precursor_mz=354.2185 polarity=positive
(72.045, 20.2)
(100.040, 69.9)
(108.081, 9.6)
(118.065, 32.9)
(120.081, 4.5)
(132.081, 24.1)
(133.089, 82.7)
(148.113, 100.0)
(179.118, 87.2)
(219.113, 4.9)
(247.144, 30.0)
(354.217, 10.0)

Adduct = [M+H]+
Neutral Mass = 353.2103
Candidate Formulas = C14H27N9S (+0.6 ppm), C21H27N3O2 (+2.5 ppm), C16H27F4N3O (+6.2 ppm); 30 CHNOPSFCl formulas within 10 ppm
Formula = C21H27N3O2
Fragments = 247.144 C14H19N2O2+, 179.118 C10H15N2O+, 148.113 C10H14N+, 133.089 C9H11N+, 132.081 C9H10N+, 118.065 C8H8N+, 100.040 C4H6NO2+, 72.045 C3H6NO+
Name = N-methyl-N-{[(4-methylphenyl)carbamoyl]methyl}-2-{[2-(propan-2-yl)phenyl]amino}acetamide
Smiles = Cc1ccc(NC(=O)CN(C)C(=O)CNc2ccccc2C(C)C)cc1
Instrument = Bruker timsTOF Pro 2
Collision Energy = stepped 20/40/60 eV
Ccs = 191.6
